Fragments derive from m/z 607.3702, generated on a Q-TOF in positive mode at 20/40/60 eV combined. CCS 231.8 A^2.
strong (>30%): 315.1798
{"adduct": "[2M+Na]+", "neutral_mass": "292.1899", "formula": "C15H24N4O2"}
